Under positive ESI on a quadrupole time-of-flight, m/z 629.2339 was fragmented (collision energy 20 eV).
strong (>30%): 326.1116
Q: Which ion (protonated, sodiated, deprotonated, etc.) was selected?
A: [2M+Na]+
Q: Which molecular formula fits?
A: C15H17N3O4
Q: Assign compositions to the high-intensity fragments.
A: 326.1116 C15H17N3NaO4+
